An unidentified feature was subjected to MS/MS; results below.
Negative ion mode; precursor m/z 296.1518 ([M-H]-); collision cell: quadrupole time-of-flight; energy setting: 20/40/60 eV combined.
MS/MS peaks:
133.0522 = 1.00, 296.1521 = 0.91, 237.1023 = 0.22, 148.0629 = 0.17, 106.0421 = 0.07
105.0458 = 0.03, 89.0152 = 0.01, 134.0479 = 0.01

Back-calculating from [M-H]-, 296.1518 + 1.0073 yields a neutral mass of 297.1591 Da.
Candidate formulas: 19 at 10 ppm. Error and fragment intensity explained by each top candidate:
C16H19N5O +0.4 ppm, 100%
C12H24FNO6 +1.0 ppm, 92%
C15H23NO5 +4.9 ppm, 96%
C14H24N3O2P -5.2 ppm, 100%
Coverage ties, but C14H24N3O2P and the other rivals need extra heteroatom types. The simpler C16H19N5O is right (+0.4 ppm; RDBE 10).
Fragments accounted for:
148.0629 C6H6N5-, loss of C10H12O
133.0522 C6H5N4-, loss of C10H13NO
Portions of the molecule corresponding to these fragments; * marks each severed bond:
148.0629 *Nc1ccc2nnc(C)n2n1
133.0522 *c1ccc2nnc(C)n2n1
All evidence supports C16H19N5O with the connectivity Cc1nnc2ccc(NC(CCCO)c3ccccc3)nn12.
